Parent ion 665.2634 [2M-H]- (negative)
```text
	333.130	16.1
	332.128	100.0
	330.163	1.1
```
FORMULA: C16H19F4NO2
FRAGMENTS: 332.128 C16H18F4NO2-
INSTRUMENT: Bruker timsTOF Pro 2
COLLISION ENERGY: stepped 20/40/60 eV
CCS: 246.8
